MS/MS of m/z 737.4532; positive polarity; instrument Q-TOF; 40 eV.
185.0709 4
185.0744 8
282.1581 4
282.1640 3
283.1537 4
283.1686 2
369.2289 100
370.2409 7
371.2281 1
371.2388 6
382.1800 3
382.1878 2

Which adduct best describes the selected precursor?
[2M+H]+
What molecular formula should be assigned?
C21H28N4O2
Record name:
4-{[1-(1-benzyl-1H-pyrazole-4-carbonyl)piperidin-4-yl]methyl}morpholine
Structure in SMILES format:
c1cccc(Cn2cc(C(=O)N3CCC(CN4CCOCC4)CC3)cn2)c1
